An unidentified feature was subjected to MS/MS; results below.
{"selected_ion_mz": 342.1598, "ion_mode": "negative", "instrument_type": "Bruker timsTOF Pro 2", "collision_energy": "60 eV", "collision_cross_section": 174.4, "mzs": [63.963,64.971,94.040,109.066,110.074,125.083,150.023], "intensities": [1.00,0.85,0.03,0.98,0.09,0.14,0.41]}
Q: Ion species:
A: [M-H]-
Q: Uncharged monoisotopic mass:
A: 343.1678
Q: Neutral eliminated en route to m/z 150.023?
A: C10H16N4
Q: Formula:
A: C14H25N5O3S
Q: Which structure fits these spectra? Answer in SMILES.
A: CCc1nc(CN2CCCC(S(=O)(=O)N3CCOCC3)C2)n[nH]1
